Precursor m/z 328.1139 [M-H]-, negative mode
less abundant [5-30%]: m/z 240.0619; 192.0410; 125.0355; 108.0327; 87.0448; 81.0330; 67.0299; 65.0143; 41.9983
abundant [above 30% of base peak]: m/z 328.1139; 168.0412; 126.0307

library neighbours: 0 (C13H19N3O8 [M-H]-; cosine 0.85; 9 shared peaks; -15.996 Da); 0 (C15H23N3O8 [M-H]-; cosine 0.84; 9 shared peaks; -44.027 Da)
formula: C13H19N3O7
precursor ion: C13H18N3O7-
class: Pyrimidine nucleosides
groups: ester; alcohol; pyrimidine
smiles: c1cn(C2OC(COC(=O)C(C)C)C(O)C2O)c(=O)nc1NO
instrument: Orbitrap ID-X, MSn scans merged into one pseudo-MS2
collision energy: NCE 20/30/40/60 merged
